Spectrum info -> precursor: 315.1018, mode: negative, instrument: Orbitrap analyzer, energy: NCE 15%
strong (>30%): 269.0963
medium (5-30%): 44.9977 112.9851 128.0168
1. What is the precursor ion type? [M+HCOO]-
2. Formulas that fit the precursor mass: C10H20F2N2S2 (0.0 ppm), C12H18N2O3S (-0.8 ppm), C14H19ClO3 (+4.9 ppm); 13 CHNOPSFCl formulas within 5 ppm
3. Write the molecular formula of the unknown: C12H18N2O3S
4. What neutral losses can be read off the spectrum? CH2O2 (formic acid from the adduct) to 269.0963
5. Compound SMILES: O=C(NC1(C)CCOCC1)c1cnc(C(C)O)s1
